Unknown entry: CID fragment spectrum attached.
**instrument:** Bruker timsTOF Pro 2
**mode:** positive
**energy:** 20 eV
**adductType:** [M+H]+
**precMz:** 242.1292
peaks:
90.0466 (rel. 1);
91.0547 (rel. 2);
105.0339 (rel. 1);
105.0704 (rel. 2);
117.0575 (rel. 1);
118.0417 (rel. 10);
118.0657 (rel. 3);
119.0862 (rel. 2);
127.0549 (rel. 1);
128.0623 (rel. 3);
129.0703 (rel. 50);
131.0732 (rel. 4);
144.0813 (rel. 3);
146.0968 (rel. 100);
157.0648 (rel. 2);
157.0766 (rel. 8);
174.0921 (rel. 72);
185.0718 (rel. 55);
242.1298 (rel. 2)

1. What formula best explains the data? C14H15N3O
2. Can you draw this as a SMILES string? O=C(NC1CC1)c1ccc(Cn2cccn2)cc1
